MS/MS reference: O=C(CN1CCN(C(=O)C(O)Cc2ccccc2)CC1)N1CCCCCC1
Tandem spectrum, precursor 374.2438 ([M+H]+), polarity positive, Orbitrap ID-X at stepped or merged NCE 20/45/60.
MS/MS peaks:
44.0494 4.9; 56.0493 16.8; 58.0650 5.7; 70.0648 24.1; 82.0649 6.2; 99.0915 100.0; 103.0539 13.3; 121.0647 16.1; 192.1021 5.8; 226.1916 46.8; 247.1444 72.9; 374.2431 55.3
